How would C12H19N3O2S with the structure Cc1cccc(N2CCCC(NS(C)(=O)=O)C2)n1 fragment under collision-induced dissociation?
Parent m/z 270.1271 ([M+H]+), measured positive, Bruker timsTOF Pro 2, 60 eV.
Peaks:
**dominant, >30%** 92.0497, 147.0923, 133.0767, 132.0698
**intermediate, 5-30%** 121.0767, 135.0927, 131.0642, 145.0764, 146.0839, 130.0657, 106.0654
CCS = 154.6
